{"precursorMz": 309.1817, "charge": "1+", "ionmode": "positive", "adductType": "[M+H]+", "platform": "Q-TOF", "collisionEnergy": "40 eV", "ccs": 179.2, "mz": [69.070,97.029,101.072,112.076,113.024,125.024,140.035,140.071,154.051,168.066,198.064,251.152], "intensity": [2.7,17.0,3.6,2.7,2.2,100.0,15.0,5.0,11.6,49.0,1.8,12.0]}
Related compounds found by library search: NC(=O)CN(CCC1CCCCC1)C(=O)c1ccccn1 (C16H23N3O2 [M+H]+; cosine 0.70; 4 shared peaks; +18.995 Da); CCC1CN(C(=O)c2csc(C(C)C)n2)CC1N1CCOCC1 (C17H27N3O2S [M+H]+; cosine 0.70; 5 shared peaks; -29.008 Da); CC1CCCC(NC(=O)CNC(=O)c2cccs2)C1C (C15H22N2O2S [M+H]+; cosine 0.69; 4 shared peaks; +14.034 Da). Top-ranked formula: C16H24N2O4. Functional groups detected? amide; tertiary amine. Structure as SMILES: c1(CN(CCC2CCCCC2)CC(N)=O)cc(=O)c(O)co1. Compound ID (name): 2-[(2-cyclohexylethyl)[(5-hydroxy-4-oxo-4H-pyran-2-yl)methyl]amino]acetamide.
